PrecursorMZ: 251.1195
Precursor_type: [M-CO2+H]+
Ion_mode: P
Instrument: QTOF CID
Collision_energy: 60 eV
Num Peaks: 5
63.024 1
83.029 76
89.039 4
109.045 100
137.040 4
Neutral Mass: 294.1016
Formula: C14H15FN2O4
Fragments: 137.040 C8H6FO+; 109.045 C7H6F+; 89.039 C7H5+
Diagnostic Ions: 109.045 = fluorobenzyl
Groups: carboxylic acid, amide, benzene ring, piperazine, aryl fluoride
Smiles: Cc1cc(C(=O)N2CCN(C(=O)C(=O)O)CC2)ccc1F
Name: 2-[4-(4-fluoro-3-methylbenzoyl)piperazin-1-yl]-2-oxoacetic acid
